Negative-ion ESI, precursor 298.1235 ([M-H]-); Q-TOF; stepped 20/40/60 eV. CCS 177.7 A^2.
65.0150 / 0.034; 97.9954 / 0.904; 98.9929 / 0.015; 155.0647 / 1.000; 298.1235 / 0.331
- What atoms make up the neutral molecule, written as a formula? C13H21N3O3S
- Annotated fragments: 155.0647 C7H11N2S-; 97.9954 C3H2N2S-; 65.0150 C3HN2-
- What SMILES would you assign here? COC1COCC1NC(=O)Nc1ncc(C(C)(C)C)s1
